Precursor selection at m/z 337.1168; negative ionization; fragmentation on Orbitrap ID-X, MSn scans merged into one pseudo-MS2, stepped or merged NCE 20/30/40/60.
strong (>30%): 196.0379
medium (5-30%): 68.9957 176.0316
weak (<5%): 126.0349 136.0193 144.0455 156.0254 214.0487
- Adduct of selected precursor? [M-H]-
- Assigned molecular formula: C17H17F3N2O2
- What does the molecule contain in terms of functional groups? amide, benzene ring, pyridine, trifluoromethyl
- Molecular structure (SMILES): O=C(NCC1CCCOC1)c1cnc2ccccc2c1C(F)(F)F
